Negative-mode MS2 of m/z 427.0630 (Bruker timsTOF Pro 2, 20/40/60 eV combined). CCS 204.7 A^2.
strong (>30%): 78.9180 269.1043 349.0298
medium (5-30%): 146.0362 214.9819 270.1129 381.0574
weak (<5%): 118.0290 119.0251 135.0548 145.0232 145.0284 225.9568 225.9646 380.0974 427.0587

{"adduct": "[M+HCOO]-", "fragments": "381.0574 C15H18BrN4O3-; 349.0298 C14H14BrN4O2-; 269.1043 C14H13N4O2-; 214.9819 C7H8BrN2O-; 146.0362 C7H4N3O-; 78.9180 Br-", "formula": "C15H19BrN4O3", "rdbe": "8", "groups": "methoxy, urea, pyridine, aryl bromide", "smiles": "CCc1noc(C)c1CNC(=O)NCc1cc(Br)cnc1OC"}
